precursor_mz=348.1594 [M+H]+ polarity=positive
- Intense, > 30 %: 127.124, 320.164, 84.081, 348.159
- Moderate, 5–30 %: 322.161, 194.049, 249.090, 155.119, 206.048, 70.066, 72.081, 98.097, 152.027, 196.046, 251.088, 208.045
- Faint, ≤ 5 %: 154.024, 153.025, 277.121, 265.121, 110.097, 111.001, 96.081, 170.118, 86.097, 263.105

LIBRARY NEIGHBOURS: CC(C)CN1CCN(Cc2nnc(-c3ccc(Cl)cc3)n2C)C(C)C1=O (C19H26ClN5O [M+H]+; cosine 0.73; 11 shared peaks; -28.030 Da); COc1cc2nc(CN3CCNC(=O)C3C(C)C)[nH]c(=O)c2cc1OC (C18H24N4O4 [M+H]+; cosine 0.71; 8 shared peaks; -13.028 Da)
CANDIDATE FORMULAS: C22H21NO3 (-0.1 ppm), C17H22ClN5O (+2.4 ppm), C19H22FNO4 (-3.3 ppm), C12H22FN7O2S (-5.3 ppm), C20H20F3NO (+7.0 ppm); 58 CHNOPSFCl formulas within 10 ppm
FORMULA: C17H22ClN5O
SMILES: C1(=O)NCCCN(Cc2nnc(-c3ccc(Cl)cc3)n2C)C1CC
NAME: (3R)-4-{[5-(4-chlorophenyl)-4-methyl-4H-1,2,4-triazol-3-yl]methyl}-3-ethyl-1,4-diazepan-2-one
INSTRUMENT: Bruker timsTOF Pro 2
COLLISION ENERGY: 20/40/60 eV combined
CCS: 182.6
